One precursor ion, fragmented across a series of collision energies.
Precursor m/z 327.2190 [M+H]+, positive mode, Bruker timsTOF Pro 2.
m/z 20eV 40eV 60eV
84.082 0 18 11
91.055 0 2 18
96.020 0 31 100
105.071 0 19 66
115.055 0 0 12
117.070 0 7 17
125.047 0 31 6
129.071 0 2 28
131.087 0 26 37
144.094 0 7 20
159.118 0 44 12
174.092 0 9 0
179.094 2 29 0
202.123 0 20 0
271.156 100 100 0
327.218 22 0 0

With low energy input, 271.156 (C15H19N4O+) is the prominent product ion; with high energy input, 96.020 (C3H2N3O+) is.
Annotated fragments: 271.156 C15H19N4O+, 202.123 C13H16NO+, 179.094 C8H11N4O+, 159.118 C12H15+, 144.094 C11H12+, 131.087 C10H11+, 129.071 C10H9+, 125.047 C4H5N4O+
What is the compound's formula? C19H26N4O
Report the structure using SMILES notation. Cc1ccccc1C1CCN(C(=O)c2ncn(C(C)(C)C)n2)CC1
